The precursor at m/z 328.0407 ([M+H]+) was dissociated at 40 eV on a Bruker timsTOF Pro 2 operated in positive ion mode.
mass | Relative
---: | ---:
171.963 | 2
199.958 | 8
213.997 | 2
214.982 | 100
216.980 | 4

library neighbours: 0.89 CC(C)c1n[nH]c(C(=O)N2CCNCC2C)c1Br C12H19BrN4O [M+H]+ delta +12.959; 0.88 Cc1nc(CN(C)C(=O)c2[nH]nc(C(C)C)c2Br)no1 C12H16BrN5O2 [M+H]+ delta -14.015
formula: C11H14BrN5O2
precursor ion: C11H15BrN5O2+
fragments: 214.982 C7H8BrN2O+
name: 4-bromo-N-[1-(1,2,4-oxadiazol-3-yl)ethyl]-3-(propan-2-yl)-1H-pyrazole-5-carboxamide
smiles: CC(C)c1n[nH]c(C(=O)NC(C)c2ncon2)c1Br
